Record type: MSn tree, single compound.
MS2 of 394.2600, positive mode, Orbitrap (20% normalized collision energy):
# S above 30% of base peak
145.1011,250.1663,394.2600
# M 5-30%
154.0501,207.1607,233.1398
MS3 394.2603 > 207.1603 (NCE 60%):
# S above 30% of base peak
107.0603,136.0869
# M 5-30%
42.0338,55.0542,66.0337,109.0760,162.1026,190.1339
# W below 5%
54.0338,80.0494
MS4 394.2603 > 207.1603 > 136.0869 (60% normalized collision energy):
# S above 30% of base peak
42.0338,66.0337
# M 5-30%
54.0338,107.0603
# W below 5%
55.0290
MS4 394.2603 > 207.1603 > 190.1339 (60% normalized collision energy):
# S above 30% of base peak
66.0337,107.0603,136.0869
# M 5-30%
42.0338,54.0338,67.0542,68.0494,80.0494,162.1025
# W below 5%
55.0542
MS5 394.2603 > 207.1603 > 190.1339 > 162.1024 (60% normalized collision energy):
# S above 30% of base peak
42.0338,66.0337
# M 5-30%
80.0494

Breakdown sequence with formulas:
C23H32N5O+ -(C12H13NO)-> C11H19N4+ -(C4H9N)-> C7H10N3+
C23H32N5O+ -(C12H13NO)-> C11H19N4+ -(H3N)-> C11H16N3+ -(C2H4)-> C9H12N3+
How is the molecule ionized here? [M+H]+
Which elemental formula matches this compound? C23H31N5O
Molecular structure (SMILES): Cc1ccc2c(c1)C(NC(=O)NC1CCN(c3cc(C)nc(C)n3)CC1)CCC2
